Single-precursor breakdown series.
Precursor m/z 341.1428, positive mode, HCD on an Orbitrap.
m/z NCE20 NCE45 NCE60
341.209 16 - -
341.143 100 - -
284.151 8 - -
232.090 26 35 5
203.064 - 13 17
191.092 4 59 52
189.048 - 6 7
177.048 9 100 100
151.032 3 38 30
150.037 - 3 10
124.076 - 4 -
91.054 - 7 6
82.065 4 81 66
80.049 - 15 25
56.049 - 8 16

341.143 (C18H21N4OS+) dominates at low energy and 177.048 (C9H9N2S+) at high energy.
ADDUCT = [M+H]+
FORMULA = C18H20N4OS
SMILES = c1ccc2sc(N3CCN(Cc4cc(C5CC5)on4)CC3)nc2c1
